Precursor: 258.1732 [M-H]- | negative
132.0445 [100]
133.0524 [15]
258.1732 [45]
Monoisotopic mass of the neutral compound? 259.1797. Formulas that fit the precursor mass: C11H22FN5O (-1.4 ppm), C14H21N5 (+3.0 ppm), C13H26ClN3 (-4.0 ppm). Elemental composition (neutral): C14H21N5. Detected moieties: tertiary amine, pyridine, pyrrolidine, imidazole. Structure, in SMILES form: CCCN1CCC(CNc2nccc3[nH]cnc23)C1. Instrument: Orbitrap ID-X. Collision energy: NCE 45.
